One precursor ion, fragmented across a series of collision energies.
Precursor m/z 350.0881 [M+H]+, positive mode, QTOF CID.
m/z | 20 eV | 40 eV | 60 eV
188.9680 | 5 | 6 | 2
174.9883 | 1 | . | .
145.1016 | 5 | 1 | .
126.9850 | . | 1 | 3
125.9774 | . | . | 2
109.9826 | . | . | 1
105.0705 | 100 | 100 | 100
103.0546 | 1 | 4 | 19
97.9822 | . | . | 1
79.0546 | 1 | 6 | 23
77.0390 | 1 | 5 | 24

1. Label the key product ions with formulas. 105.0705 C8H9+, 103.0546 C8H7+, 79.0546 C6H7+, 77.0390 C6H5+
2. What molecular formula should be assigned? C17H19NO3S2
3. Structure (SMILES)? Cc1cccc(CN(C(=O)c2sccc2S(C)(=O)=O)C2CC2)c1
4. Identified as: N-cyclopropyl-3-methanesulfonyl-N-[(3-methylphenyl)methyl]thiophene-2-carboxamide
